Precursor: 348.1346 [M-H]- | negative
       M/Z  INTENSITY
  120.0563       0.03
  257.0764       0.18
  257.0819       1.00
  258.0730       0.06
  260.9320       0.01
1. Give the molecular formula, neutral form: C20H19N3O3
2. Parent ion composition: C20H18N3O3-
3. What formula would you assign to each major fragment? 257.0819 C13H11N3O3-; 120.0563 C6H6N3-
4. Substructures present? amide; phenol; benzene ring; pyrazole
5. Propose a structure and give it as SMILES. O=C(c1cc(OCc2ccccc2)ccc1O)N1CCc2[nH]ncc2C1
6. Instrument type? Bruker timsTOF Pro 2
7. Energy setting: 20 eV
8. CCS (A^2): 180.1
